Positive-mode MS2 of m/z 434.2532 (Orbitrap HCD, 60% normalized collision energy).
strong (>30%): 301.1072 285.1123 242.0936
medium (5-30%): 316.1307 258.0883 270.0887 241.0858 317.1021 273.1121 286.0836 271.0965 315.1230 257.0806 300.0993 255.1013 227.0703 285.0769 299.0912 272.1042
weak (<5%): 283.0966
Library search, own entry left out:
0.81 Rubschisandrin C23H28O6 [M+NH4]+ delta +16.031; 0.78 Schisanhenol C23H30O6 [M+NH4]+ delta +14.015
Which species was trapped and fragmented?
[M+NH4]+
Which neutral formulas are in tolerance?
C11H33N10O3PS (-0.4 ppm), C24H32O6 (-1.2 ppm), C17H29FN6O5 (+2.5 ppm), C20H34ClFN4S (+4.1 ppm); 49 CHNOPSFCl formulas within 5 ppm
Neutral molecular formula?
C24H32O6
Peak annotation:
316.1307 C18H20O5+, 301.1072 C17H17O5+, 285.1123 C17H17O4+
Fragment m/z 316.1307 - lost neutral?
C6H16NO
Which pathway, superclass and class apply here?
Shikimates and Phenylpropanoids / Lignans
Name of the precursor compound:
schisandrin A
SMILES:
COc1cc2c(c(OC)c1OC)-c1c(cc(OC)c(OC)c1OC)CC(C)C(C)C2
